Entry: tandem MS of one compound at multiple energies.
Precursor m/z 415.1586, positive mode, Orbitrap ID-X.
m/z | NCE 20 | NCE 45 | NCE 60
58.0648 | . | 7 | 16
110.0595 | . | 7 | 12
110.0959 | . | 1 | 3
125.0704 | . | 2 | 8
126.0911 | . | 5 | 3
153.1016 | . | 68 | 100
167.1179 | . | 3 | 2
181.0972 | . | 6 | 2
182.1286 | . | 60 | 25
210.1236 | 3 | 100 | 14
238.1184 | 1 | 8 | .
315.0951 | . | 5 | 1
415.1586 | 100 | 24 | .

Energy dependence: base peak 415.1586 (C18H22F3N4O4+) at low CE -> 153.1016 (C8H13N2O+) at high CE.
Q: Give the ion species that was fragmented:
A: [M+H]+
Q: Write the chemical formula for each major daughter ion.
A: 210.1236 C10H16N3O2+; 182.1286 C9H16N3O+; 153.1016 C8H13N2O+; 110.0595 C6H8NO+; 58.0648 C3H8N+
Q: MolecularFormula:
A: C18H21F3N4O4
Q: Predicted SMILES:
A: CCN1CCC2(CC1)NC(=O)N(CC(=O)Nc1ccc(OC(F)(F)F)cc1)C2=O
